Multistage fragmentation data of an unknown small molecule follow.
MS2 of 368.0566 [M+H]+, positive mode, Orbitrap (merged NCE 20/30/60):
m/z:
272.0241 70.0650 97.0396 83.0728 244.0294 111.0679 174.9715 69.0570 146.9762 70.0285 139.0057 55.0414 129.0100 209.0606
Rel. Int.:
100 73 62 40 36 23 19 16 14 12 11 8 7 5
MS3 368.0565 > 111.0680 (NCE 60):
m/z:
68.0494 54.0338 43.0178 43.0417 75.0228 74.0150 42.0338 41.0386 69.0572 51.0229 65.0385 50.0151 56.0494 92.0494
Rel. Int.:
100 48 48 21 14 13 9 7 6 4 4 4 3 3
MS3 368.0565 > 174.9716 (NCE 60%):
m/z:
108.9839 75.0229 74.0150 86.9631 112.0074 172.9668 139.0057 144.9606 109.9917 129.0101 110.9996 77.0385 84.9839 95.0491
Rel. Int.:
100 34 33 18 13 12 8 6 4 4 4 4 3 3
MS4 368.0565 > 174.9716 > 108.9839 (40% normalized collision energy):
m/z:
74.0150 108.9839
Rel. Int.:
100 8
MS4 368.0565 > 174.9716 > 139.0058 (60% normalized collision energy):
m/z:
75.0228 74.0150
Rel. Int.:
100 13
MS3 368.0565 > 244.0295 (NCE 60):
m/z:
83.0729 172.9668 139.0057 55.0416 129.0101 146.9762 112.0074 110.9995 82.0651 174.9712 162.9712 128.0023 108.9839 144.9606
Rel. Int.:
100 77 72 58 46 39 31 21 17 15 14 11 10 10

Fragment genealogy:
C16H16Cl2N3O3+ -(C10H7Cl2N2O2)-> C6H9NO+
C16H16Cl2N3O3+ -(C9H11N3O2)-> C7H5Cl2O+ -(CH3ClO)-> C6H2Cl+
C16H16Cl2N3O3+ -(C5H4N2O2)-> C11H12Cl2NO+
FORMULA	C16H15Cl2N3O3
SMILES	O=C(COc1ccc(Cl)cc1Cl)N1CCC(Oc2ccncn2)C1
